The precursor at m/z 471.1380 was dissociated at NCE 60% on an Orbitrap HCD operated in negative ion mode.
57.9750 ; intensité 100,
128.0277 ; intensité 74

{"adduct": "[M+Cl]-", "formula": "C22H24N6O2S", "groups": "amide, benzene ring, indole, piperidine, pyrimidine", "smiles": "CC1CCCN(c2nn3c(C(=O)NCCc4c[nH]c5ccccc45)cc(=O)nc3s2)C1"}
